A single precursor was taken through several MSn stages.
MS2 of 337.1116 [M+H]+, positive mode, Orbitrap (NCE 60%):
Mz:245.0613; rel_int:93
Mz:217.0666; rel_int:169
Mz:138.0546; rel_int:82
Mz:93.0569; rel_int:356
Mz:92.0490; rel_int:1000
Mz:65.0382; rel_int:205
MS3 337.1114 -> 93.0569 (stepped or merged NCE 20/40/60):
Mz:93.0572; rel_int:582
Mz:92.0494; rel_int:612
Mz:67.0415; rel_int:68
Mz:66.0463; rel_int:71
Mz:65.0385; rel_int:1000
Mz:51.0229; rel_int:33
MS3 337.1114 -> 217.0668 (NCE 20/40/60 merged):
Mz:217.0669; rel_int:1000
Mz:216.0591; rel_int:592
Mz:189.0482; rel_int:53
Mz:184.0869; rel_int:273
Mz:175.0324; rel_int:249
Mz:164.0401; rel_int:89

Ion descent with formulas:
C18H17N4OS+ -(C12H10N3OS)-> C6H7N+
C18H17N4OS+ -(C7H6NO)-> C11H11N3S+
Formula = C18H16N4OS
Smiles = Cc1cc(C)c2c(n1)sc1c(=O)n(Cc3cccnc3)c(C)nc12
